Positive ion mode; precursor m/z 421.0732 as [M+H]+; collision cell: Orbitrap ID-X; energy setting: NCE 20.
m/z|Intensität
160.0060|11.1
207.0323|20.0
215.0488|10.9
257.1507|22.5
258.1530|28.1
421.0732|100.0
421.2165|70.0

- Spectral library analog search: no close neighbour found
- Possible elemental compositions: C18H17ClN4O4S (0.0 ppm), C20H14F2O8 (+0.6 ppm), C25H13N2O3P (-1.1 ppm), C23H13FO7 (+3.3 ppm); 154 CHNOPSFCl formulas within 5 ppm
- Neutral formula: C18H17ClN4O4S
- What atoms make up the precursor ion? C18H18ClN4O4S+
- How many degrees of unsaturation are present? 12
